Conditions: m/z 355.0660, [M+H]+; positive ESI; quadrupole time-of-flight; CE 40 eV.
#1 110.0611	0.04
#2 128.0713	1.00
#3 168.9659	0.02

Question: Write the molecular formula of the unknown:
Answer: C15H19BrN2O3
Question: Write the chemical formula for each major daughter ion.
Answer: 128.0713 C6H10NO2+; 110.0611 C6H8NO+
Question: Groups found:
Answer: carboxylic acid; amide; tertiary amine; benzene ring; pyrrolidine; aryl bromide
Question: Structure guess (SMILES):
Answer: CN(Cc1ccccc1Br)C(=O)CN1CCC(C(=O)O)C1
